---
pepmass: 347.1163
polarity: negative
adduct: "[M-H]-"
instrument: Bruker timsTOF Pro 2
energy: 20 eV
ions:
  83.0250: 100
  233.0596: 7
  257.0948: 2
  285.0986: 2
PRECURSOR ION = C16H16FN4O4-
FORMULA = C16H17FN4O4
GROUPS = amide; lactam; benzene ring; morpholine; aryl fluoride
SMILES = Cc1nc(C(NC(=O)CN2CCOCC2=O)c2ccccc2F)no1
